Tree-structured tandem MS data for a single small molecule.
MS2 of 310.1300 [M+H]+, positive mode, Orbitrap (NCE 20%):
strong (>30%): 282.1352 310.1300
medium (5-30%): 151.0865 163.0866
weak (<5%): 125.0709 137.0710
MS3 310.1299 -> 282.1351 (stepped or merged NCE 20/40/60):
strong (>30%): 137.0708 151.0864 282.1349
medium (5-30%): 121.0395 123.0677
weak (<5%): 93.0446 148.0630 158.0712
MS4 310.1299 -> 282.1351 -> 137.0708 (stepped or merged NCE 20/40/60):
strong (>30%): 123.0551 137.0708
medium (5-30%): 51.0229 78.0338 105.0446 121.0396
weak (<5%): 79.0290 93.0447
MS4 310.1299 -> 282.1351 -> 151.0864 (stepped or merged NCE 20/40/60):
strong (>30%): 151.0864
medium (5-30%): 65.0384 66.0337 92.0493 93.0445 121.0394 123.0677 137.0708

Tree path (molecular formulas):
C16H16N5O2+ -(CO)-> C15H16N5O+ -(C8H7N3)-> C7H9N2O+
C16H16N5O2+ -(CO)-> C15H16N5O+ -(C7H5N3)-> C8H11N2O+
1. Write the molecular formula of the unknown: C16H15N5O2
2. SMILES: COc1cc(N2CCN(c3ccc(C#N)cn3)CC2=O)ccn1
